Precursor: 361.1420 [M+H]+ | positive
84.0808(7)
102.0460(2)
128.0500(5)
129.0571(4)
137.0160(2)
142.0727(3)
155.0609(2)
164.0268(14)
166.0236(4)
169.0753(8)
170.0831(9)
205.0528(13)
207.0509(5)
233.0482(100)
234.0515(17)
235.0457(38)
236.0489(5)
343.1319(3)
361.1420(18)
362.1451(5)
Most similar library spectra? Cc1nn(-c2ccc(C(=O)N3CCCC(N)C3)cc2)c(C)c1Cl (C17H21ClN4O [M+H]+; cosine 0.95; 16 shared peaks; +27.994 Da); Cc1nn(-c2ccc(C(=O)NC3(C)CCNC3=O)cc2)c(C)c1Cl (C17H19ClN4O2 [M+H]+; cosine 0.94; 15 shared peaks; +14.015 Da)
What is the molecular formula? C18H21ClN4O2
Give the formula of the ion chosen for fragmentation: C18H22ClN4O2+
Structure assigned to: 4-(4-chloro-3,5-dimethyl-1H-pyrazol-1-yl)-N-(2-oxoazepan-3-yl)benzamide
Candidate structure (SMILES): Cc1nn(-c2ccc(C(=O)NC3CCCCNC3=O)cc2)c(C)c1Cl
Instrument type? Bruker timsTOF Pro 2
Which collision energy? stepped 20/40/60 eV
CCS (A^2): 198.3
